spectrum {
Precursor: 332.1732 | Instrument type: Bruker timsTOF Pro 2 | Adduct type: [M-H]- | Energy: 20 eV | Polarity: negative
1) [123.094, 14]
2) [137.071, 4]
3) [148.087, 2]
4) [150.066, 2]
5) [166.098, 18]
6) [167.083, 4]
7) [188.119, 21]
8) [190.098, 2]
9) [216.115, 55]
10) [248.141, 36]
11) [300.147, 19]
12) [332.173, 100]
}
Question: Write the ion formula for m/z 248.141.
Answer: C13H18N3O2-
Question: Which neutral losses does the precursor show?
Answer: CH4O (methanol) to 300.147
Question: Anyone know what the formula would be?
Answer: C16H23N5O3
Question: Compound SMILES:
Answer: COC1CC(c2nc(C)no2)N(C(=O)c2cc(CC(C)C)n[nH]2)C1
